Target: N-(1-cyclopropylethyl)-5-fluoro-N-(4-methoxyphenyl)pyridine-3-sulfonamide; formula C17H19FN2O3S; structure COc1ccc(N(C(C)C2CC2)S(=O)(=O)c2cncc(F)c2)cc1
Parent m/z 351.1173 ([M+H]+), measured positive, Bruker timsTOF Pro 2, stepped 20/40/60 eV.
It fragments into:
strong (>30%): 122.0603 190.1232 283.0551
medium (5-30%): 95.0492 97.0322 98.0398 108.0448 134.0600 136.0761 160.0758 161.0638 162.0024 188.0749 219.0936 285.0528 351.1170
